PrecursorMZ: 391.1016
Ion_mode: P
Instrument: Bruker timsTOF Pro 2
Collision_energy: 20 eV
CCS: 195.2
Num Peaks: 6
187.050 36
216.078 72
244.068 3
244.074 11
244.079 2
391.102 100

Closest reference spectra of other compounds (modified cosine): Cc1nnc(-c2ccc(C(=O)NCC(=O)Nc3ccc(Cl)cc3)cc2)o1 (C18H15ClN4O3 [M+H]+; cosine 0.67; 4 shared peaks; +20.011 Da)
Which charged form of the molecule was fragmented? [M+H]+
Chemical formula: C18H13F3N4O3
Predicted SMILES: Cn1nc(C(=O)NCC(=O)Nc2ccc(F)c(F)c2F)c2ccccc2c1=O
What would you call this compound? 2-[(3-methyl-4-oxo-3,4-dihydrophthalazin-1-yl)formamido]-N-(2,3,4-trifluorophenyl)acetamide
